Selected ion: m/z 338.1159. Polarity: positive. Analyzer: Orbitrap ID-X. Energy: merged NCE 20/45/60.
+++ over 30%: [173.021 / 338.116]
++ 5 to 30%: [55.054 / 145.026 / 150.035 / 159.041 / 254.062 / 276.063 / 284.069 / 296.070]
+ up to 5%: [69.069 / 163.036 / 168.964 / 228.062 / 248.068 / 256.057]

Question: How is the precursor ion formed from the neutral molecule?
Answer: [M+H]+
Question: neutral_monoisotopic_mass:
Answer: 337.1090
Question: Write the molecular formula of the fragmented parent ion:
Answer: C18H16F4NO+
Question: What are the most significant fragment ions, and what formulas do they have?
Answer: 296.070 C15H10F4NO+; 284.069 C14H10F4NO+; 173.021 C8H4F3O+; 150.035 C8H5FNO+; 145.026 C7H4F3+
Question: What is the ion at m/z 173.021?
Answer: C8H4F3O+
Question: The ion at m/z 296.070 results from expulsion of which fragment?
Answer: C3H6
Question: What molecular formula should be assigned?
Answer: C18H15F4NO
Question: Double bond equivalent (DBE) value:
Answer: 10
Question: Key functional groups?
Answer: amide; benzene ring; trifluoromethyl; aryl fluoride
Question: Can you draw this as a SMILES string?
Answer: CC1CCc2cc(F)ccc2N1C(=O)c1cccc(C(F)(F)F)c1
Question: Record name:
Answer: (6-fluoro-2-methyl-3,4-dihydroquinolin-1(2H)-yl)[3-(trifluoromethyl)phenyl]methanone
